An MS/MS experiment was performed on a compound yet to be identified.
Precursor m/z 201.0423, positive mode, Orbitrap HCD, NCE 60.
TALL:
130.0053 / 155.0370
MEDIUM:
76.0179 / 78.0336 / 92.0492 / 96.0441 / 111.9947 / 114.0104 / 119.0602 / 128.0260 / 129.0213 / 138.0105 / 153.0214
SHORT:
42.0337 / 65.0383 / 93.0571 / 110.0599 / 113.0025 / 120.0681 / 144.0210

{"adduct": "[M+H]+", "formula": "C8H9ClN2O2", "rdbe": "5", "smiles": "CN(CC(=O)O)c1ccc(Cl)cn1"}
